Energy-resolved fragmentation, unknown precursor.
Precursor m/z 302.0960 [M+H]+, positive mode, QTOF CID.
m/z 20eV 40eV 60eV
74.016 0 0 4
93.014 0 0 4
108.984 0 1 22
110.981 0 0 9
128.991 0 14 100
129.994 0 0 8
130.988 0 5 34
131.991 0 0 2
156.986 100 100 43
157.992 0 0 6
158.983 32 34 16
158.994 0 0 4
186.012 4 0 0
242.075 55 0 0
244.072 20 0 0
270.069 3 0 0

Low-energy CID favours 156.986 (C7H3ClFO+), whereas high-energy CID favours 128.991 (C6H3ClF+).
Assign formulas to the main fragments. 242.075 C12H14ClFNO+; 156.986 C7H3ClFO+; 128.991 C6H3ClF+; 108.984 C6H2Cl+. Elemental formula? C14H17ClFNO3. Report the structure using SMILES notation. COC(=O)C(CC(C)C)NC(=O)c1ccc(F)cc1Cl.
